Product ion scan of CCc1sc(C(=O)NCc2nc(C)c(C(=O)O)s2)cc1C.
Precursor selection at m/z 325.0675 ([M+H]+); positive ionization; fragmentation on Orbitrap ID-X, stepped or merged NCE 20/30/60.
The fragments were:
30-100%: [153.0368]
5-30%: [91.0540	138.0134]
0-5%: [81.0696	92.0618	97.0104	110.0184	125.0418	155.0273	325.0677]
